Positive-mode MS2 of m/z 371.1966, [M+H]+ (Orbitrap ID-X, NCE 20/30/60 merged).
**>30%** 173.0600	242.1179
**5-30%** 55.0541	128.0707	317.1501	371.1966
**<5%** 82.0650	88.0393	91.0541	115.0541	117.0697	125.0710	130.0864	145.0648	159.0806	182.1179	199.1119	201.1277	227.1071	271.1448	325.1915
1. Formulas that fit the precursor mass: C21H26N2O4 (+0.2 ppm), C18H30ClF3O2 (+1.8 ppm), C18H27FN2O5 (-2.9 ppm), C15H27N6O3P (+3.0 ppm), C24H25F3 (-4.1 ppm); 32 CHNOPSFCl formulas within 5 ppm
2. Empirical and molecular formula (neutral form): C21H26N2O4
3. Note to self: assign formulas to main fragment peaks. 242.1179 C15H16NO2+, 173.0600 C11H9O2+, 55.0541 C4H7+
4. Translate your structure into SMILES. Cc1cc2occ(C(=O)NC3CC(N(CC(=O)O)CC4CC4)C3)c2cc1C
